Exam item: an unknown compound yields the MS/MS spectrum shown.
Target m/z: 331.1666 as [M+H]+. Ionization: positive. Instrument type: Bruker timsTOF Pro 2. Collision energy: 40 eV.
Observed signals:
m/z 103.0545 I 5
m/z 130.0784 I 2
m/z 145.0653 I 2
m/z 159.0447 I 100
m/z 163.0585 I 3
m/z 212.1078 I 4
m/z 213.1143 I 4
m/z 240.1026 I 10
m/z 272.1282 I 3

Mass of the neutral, [M+H]+ basis: 331.1666 - 1.0073 = 330.1593 Da
Q: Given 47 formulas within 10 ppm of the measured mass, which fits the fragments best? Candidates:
C9H24FN6O4P +3.8 ppm, 93%
C18H22N2O4 +4.1 ppm, 95%
C18H23ClN4 -5.5 ppm, 88%
C14H24FN4O2P -8.4 ppm, 90%
Of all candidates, C18H22N2O4 explains the product ions best (+4.1 ppm, RDBE 9).
Explaining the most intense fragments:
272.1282 C16H18NO3+, loss of C2H5NO
240.1026 C15H14NO2+, loss of C3H9NO2
212.1078 C14H14NO+, loss of C4H9NO3
159.0447 C10H7O2+, loss of C8H16N2O2
103.0545 C8H7+, loss of C10H16N2O4
Structural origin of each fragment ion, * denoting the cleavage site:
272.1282 *C1(COC)CCCN1C(=O)c1cc2cc(C)ccc2o1
240.1026 *CC1(*)CCCN1C(=O)c1cc2cc(C)ccc2o1
159.0447 *C(=O)c1cc2cc(C)ccc2o1
The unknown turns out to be 2-(methoxymethyl)-N-methyl-1-(5-methyl-1-benzofuran-2-carbonyl)pyrrolidine-2-carboxamide; its formula is C18H22N2O4 and its SMILES is CNC(=O)C1(COC)CCCN1C(=O)c1cc2cc(C)ccc2o1.
